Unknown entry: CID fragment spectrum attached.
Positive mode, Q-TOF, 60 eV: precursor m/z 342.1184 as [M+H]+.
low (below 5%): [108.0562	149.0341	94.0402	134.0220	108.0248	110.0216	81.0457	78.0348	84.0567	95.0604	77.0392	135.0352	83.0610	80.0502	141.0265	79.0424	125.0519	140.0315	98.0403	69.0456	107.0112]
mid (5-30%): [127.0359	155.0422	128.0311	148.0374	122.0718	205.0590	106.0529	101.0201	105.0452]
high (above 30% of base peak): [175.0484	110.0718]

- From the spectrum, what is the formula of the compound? C14H14F3N5O2
- Compound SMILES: c1cnn2c1N(C(=O)Cn1nc(C(F)(F)F)c3c1CCOC3)CC2
